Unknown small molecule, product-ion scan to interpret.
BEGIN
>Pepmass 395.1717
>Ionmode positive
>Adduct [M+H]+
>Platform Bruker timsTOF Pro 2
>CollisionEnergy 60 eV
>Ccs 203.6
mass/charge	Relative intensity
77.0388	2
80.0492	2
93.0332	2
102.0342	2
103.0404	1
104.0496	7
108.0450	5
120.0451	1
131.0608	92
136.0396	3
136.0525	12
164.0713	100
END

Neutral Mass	394.1641
Precursor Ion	C21H23N4O4+
Fragments	164.0713 C9H10NO2+; 136.0525 C6H6N3O+; 136.0396 C7H6NO2+; 131.0608 C8H7N2+; 108.0450 C6H6NO+; 104.0496 C7H6N+
Formula	C21H22N4O4
Rdbe	13
Groups	amide; tertiary amine; nitrile; benzene ring
Smiles	c1ccc(NC(=O)CN(CC)CC(=O)Nc2ccc3c(c2)OCCO3)cc1C#N
Name	N-(3-cyanophenyl)-2-({[(2,3-dihydro-1,4-benzodioxin-6-yl)carbamoyl]methyl}(ethyl)amino)acetamide
